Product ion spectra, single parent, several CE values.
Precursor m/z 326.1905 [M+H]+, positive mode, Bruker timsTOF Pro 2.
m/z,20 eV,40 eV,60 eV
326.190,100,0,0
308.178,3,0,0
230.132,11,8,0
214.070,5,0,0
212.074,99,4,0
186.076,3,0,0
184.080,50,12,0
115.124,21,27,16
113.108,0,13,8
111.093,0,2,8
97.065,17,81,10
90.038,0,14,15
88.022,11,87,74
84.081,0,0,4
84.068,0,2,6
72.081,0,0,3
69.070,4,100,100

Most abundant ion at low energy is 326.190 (C16H28N3O2S+); at high energy it is 69.070 (C5H9+).
Q: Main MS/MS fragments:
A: 230.132 C10H20N3OS+; 212.074 C10H14NO2S+; 184.080 C9H14NOS+; 115.124 C6H15N2+; 113.108 C6H13N2+; 97.065 C6H9O+; 90.038 C3H8NS+; 88.022 C3H6NS+
Q: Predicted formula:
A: C16H27N3O2S
Q: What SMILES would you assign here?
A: CCN1CCN(C(=O)C2CSCN2C(=O)C2CCCC2)CC1
Q: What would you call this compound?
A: 1-(3-cyclopentanecarbonyl-1,3-thiazolidine-4-carbonyl)-4-ethylpiperazine
